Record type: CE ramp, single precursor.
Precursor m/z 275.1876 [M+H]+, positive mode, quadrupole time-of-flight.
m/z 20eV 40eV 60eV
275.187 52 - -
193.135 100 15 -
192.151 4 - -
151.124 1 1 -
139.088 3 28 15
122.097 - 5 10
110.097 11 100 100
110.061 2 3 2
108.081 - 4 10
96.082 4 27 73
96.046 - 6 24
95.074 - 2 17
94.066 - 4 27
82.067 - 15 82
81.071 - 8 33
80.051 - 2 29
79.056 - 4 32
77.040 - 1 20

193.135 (C11H17N2O+) rules the low-energy spectrum, and 110.097 (C7H12N+) rules the high-energy one.
{"fragments": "193.135 C11H17N2O+, 139.088 C7H11N2O+, 122.097 C8H12N+, 110.097 C7H12N+, 96.082 C6H10N+, 96.046 C5H6NO+, 95.074 C6H9N+, 94.066 C6H8N+", "formula": "C15H22N4O", "smiles": "Cc1cnn(CC2CCCCN2Cc2cc(C)on2)c1"}
